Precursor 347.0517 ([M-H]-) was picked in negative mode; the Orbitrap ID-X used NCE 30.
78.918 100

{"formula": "C15H17BrN4O", "precursor_ion": "C15H16BrN4O-", "fragments": "78.918 Br-", "diagnostic_ions": "78.918 = bromide", "smiles": "Cn1cc(CCNC(=O)c2cc(Br)cnc2C2CC2)cn1"}
